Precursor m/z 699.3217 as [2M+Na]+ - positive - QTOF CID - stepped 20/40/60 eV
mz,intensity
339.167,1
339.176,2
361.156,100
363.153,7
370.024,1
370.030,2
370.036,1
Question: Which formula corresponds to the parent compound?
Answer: C17H26N2O3S
Question: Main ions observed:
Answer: 361.156 C17H26N2NaO3S+
